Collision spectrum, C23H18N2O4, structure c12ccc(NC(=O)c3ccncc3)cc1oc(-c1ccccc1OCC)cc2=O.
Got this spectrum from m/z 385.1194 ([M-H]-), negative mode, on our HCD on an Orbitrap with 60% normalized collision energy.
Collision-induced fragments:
41.9980 = 6 CNO- / 117.0340 = 9 C8H5O- / 234.0550 = 4 C15H8NO2- / 250.0499 = 11 C15H8NO3- / 276.0294 = 3 C16H6NO4- / 278.0450 = 100 C16H8NO4- / 327.0765 = 3 C20H11N2O3- / 355.0717 = 29 C21H11N2O4-
